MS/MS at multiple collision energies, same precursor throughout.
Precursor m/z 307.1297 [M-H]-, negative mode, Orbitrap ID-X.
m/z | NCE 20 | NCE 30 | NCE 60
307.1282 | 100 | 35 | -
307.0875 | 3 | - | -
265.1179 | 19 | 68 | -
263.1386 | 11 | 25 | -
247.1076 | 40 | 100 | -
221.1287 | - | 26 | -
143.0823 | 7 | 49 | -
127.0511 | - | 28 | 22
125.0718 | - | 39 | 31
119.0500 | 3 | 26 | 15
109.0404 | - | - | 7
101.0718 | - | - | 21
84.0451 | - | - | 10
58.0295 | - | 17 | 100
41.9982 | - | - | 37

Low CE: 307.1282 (C15H19N2O5-) most intense. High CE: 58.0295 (C2H4NO-) most intense.
fragments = 265.1179 C13H17N2O4-; 263.1386 C14H19N2O3-; 247.1076 C13H15N2O3-; 221.1287 C12H17N2O2-; 143.0823 C6H11N2O2-; 127.0511 C5H7N2O2-; 125.0718 C6H9N2O-; 119.0500 C8H7O-
formula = C15H20N2O5
smiles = CC(=O)NC(CCC(=O)O)C(=O)NCCc1ccc(O)cc1
